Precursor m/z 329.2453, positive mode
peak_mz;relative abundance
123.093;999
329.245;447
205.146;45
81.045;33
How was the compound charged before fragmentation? [M+H]+. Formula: C18H28N6. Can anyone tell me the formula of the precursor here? C18H29N6+. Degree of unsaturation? 8. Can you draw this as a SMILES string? C1CN(Cc2cnn(CCC)c2)CCCN1c1nc(C)cnc1C. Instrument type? Bruker timsTOF Pro 2. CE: 20 eV. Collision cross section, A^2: 181.8.
